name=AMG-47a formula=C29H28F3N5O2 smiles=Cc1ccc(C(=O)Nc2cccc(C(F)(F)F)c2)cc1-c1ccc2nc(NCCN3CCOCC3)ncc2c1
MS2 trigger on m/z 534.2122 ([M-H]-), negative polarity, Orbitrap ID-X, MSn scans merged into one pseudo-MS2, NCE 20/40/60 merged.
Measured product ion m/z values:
41.9983  61, 98.0035  162, 118.0098  38, 120.0254  45, 146.0047  83
160.0379  265, 166.0109  63, 186.0169  453, 378.0971  28, 404.1000  33
433.1267  97, 534.2099  999
